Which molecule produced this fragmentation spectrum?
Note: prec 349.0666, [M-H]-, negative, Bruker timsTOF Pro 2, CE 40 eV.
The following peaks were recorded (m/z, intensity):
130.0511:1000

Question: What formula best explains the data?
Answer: C16H15FN2O4S
Question: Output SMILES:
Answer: O=C(O)C1CN(C(=O)Cc2csc(-c3cccc(F)c3)n2)CCO1
